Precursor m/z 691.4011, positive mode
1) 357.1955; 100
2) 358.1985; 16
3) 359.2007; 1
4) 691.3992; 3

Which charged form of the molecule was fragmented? [2M+Na]+. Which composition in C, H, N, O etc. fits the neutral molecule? C19H27FN2O2. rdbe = 7. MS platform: Bruker timsTOF Pro 2. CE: 20 eV. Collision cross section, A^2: 248.8.
